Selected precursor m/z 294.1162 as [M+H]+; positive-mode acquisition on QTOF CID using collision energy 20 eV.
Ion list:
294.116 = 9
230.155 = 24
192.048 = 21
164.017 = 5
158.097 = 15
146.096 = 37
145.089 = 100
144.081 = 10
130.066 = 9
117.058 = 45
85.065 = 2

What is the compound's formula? C15H19NO3S. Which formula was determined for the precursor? C15H20NO3S+. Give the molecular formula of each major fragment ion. 146.096 C10H12N+, 145.089 C10H11N+, 117.058 C8H7N+. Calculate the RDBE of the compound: 7. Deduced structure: C1COCCC1S(=O)(=O)N1CC2(CC2)c2ccccc21.
